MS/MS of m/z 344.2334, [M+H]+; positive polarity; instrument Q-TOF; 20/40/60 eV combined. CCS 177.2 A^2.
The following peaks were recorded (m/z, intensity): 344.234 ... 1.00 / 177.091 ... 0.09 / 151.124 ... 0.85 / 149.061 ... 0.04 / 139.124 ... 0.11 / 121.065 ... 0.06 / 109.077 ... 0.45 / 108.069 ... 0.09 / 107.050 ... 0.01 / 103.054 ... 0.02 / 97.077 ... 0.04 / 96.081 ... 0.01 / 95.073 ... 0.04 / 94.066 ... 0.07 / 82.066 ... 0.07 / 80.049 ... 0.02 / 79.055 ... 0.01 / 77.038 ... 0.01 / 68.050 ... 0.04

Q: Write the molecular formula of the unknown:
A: C20H29N3O2
Q: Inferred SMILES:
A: CCCn1nc(C)c(CNC2CCOc3ccc(OCC)cc32)c1C
